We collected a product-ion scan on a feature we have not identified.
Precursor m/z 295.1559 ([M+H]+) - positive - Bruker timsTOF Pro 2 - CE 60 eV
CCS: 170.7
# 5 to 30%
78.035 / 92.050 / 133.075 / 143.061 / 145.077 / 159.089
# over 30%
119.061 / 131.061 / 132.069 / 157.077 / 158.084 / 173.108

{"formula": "C17H18N4O", "smiles": "CC(C)C(NC(=O)c1ccccn1)c1nc2ccccc2[nH]1"}
